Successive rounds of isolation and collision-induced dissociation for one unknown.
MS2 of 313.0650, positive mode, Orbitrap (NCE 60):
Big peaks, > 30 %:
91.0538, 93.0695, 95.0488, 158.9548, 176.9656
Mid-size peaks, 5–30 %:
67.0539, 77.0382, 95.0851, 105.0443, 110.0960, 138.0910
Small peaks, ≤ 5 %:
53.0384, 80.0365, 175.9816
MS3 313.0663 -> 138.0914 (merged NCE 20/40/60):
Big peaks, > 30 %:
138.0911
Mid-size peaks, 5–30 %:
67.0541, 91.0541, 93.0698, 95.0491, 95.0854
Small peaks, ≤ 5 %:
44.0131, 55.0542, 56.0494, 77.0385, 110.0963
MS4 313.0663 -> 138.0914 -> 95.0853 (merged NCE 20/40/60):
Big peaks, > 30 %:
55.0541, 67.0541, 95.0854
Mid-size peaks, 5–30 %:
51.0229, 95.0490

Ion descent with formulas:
C12H18BrN4O+ -(C4H6BrN3)-> C8H12NO+ -(CHNO)-> C7H11+
Question: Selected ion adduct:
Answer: [M+H]+
Question: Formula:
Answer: C12H17BrN4O
Question: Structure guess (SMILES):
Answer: NC1CC2CC(C(=O)NCc3[nH]ncc3Br)CC12
Question: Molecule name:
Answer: rac-(1R,5R,6S)-6-amino-N-[(4-bromo-1H-pyrazol-5-yl)methyl]bicyclo[3.2.0]heptane-3-carboxamide
